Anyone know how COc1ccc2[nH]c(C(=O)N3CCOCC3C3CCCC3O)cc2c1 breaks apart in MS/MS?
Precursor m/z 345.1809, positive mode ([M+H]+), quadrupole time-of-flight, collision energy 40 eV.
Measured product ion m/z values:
s, >30%: 154.123 [C9H16NO+]; 174.055 [C10H8NO2+] | m, 5-30%: 119.049; 146.061 [C9H8NO+]; 172.134 [C9H18NO2+]; 217.097 [C12H13N2O2+] | w, <5%: 86.060 [C4H8NO+]; 148.076 [C9H10NO+]
